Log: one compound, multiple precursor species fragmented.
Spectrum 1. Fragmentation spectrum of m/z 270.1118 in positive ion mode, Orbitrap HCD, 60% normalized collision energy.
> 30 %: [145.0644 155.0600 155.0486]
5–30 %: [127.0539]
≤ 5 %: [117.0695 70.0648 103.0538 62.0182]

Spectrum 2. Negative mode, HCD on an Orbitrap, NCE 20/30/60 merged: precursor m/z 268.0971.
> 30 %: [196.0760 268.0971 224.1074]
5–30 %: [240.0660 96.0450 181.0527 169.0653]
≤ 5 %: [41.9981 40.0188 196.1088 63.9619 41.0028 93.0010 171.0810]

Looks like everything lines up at 269.1045 from 270.1118 as [M+H]+; 269.1044 from 268.0971 as [M-H]- neutral.
- Formula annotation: C16H15NO3
- Annotated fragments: from the [M+H]+ precursor, 155.0486 C11H7O+, 127.0539 C10H7+
- Inferred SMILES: O=C(NC1(C(=O)O)CCC1)c1ccc2ccccc2c1
